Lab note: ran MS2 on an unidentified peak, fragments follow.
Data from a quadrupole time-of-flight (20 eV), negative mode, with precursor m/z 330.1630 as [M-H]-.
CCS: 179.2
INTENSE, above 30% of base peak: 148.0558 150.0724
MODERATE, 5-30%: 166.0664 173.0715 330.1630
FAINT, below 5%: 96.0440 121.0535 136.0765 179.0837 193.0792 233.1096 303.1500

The [M-H]- assignment implies a neutral mass of 330.1630 + 1.0073 = 331.1703 Da.
formula_candidates=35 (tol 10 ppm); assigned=C18H22FN3O2; error=+2.0 ppm; rdbe=9
Observed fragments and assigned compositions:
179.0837 C9H11N2O2-, loss of C9H10FN
173.0715 C10H9N2O-, loss of C8H12FNO
150.0724 C9H9FN-, loss of C9H12N2O2
148.0558 C9H7FN-, loss of C9H14N2O2
96.0440 C5H6NO-, loss of C13H15FN2O
Which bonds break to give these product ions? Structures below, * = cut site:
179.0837 *C(=O)NC(CC)c1c(C)noc1C
173.0715 *NC(=O)NC1CC1c1cccc(*)c1
150.0724 *NC1CC1c1cccc(F)c1
148.0558 *NC1CC1c1cccc(F)c1
The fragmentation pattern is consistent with CCC(NC(=O)NC1CC1c1cccc(F)c1)c1c(C)noc1C, formula C18H22FN3O2.
